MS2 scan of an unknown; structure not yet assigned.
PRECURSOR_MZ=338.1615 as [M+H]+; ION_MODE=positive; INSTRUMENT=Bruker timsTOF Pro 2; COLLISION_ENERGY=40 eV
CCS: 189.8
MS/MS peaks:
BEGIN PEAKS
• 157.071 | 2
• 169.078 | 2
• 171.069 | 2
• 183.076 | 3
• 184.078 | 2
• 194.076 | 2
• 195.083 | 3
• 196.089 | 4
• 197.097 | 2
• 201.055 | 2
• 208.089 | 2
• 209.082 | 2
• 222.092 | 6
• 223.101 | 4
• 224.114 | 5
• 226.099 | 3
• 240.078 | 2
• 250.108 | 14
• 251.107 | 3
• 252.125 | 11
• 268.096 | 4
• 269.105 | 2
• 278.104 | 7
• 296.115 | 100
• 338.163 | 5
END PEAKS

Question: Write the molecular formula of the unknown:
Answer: C18H19N5O2
Question: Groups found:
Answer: carboxylic acid; pyridine; pyrazole
Question: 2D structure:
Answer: CC(C)n1ncc2c(C(=O)O)cc(C=Cc3cc4n(n3)CCC4)nc21
